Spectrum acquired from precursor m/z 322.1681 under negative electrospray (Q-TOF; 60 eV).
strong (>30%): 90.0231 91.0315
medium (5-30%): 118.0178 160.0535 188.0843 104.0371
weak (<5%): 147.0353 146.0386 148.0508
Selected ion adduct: [M-H]-. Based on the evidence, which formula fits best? C18H21N5O. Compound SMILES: CN(CC1CCN(C)C1c1cccnc1)C(=O)c1cc(C#N)c[nH]1.
